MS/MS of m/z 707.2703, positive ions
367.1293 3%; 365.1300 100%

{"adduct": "[2M+Na]+", "formula": "C19H22N2O2S", "instrument": "Bruker timsTOF Pro 2", "collision_energy": "20 eV", "ccs": "264.7"}
